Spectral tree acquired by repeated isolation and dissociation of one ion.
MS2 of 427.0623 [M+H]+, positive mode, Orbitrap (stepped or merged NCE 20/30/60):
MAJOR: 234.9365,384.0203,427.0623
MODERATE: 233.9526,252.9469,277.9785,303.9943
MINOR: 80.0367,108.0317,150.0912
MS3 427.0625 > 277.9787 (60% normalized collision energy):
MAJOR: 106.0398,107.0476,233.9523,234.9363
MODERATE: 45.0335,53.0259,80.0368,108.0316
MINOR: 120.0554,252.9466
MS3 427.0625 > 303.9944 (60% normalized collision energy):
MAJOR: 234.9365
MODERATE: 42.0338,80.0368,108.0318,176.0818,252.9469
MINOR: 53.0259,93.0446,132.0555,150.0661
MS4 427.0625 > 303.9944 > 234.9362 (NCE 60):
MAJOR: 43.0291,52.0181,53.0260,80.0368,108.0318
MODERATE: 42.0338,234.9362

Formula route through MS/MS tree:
C16H20IN4O2+ -(C9H11NO)-> C7H9IN3O+
C16H20IN4O2+ -(C7H9NO)-> C9H11IN3O+ -(C4H7N)-> C5H4IN2O+
Which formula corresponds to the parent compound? C16H19IN4O2
Which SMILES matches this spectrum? COc1ccccc1N1CCN(C(=O)c2c(I)cnn2C)CC1
